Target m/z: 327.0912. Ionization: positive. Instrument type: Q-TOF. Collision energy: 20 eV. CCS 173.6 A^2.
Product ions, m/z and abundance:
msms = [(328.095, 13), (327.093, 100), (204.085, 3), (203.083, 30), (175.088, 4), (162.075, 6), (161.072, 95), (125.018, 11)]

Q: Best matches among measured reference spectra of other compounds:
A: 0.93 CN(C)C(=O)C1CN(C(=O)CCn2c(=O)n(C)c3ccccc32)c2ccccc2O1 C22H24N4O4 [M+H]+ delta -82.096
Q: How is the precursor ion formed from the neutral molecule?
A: [M+H]+
Q: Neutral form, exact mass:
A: 326.0837
Q: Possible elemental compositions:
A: C16H14N4O2S (+0.5 ppm), C7H18Cl2F2N6O2 (+0.9 ppm), C8H15F5N4O2S (+1.0 ppm), C15H18O6S (+4.6 ppm), C12H10N10S (+8.8 ppm); 79 CHNOPSFCl formulas within 10 ppm
Q: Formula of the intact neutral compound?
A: C16H14N4O2S
Q: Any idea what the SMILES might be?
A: Cc1[nH]c(=O)c(C#N)c(C)c1CCc1nc(-c2ccsc2)no1
